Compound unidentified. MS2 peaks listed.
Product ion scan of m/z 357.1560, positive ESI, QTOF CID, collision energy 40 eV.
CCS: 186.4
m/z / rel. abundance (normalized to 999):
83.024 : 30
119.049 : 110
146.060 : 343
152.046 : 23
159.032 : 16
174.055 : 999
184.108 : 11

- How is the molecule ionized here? [M+H]+
- Molecular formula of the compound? C18H20N4O4
- Predicted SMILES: COc1ccc2[nH]c(C(=O)N3CC(C)OC(c4nc(C)no4)C3)cc2c1
